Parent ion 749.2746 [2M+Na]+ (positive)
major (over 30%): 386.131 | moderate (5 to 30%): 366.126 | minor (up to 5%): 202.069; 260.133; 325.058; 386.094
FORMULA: C18H22FN3O2S
PRECURSOR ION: C36H44F2N6NaO4S2+
INSTRUMENT: Bruker timsTOF Pro 2
COLLISION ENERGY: stepped 20/40/60 eV
CCS: 255.0
